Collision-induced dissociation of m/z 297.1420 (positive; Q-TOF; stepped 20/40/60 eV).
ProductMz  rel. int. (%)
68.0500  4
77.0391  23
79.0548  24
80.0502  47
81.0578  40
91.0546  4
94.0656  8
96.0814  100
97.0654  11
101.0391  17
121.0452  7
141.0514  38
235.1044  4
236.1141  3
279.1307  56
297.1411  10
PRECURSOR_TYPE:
[M+H]+
Formula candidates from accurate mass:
C18H20N2S (0.0 ppm), C15H18F2N2O2 (+3.7 ppm), C18H17FN2O (+7.5 ppm), C10H18F6N2O (+8.1 ppm); 28 CHNOPSFCl formulas within 10 ppm
Which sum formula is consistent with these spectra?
C15H18F2N2O2
Formula, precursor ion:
C15H19F2N2O2+
What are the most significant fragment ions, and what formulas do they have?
279.1307 C15H17F2N2O+; 141.0514 C8H7F2+; 96.0814 C6H10N+; 81.0578 C5H7N+; 77.0391 C6H5+
What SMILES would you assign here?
c1ccc(CCNC(=O)N2CC(O)(C3CC3)C2)c(F)c1F
What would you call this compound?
3-cyclopropyl-N-[2-(2,3-difluorophenyl)ethyl]-3-hydroxyazetidine-1-carboxamide
